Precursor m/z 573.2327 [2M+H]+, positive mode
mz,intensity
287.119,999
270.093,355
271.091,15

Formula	C16H15FN2O2
Fragments	287.119 C16H16FN2O2+
Instrument	Bruker timsTOF Pro 2
Collision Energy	20 eV
Ccs	235.7
